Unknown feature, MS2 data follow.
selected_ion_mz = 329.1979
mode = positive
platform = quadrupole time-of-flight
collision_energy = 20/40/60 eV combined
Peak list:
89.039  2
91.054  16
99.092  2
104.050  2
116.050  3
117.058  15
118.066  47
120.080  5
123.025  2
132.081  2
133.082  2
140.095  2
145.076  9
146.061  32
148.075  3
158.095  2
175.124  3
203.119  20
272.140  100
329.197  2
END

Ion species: [M+H]+
Candidate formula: C18H24N4O2
Which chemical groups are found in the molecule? amide, aniline nitrogen, benzene ring
SMILES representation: Cc1ccc(C(=O)NC2CC2)cc1NCc1nc(CC(C)C)no1
